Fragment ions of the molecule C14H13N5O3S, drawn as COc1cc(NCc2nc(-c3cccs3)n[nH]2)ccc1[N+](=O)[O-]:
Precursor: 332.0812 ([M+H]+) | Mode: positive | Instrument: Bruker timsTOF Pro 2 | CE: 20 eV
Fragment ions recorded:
mz[110.006]=5;mz[123.055]=6;mz[152.028]=2;mz[152.058]=15;mz[153.066]=3;mz[164.028]=100;mz[166.024]=4;mz[169.062]=95;mz[258.082]=2;mz[271.065]=3;mz[286.087]=14;mz[315.080]=97;mz[317.076]=6;mz[332.081]=55
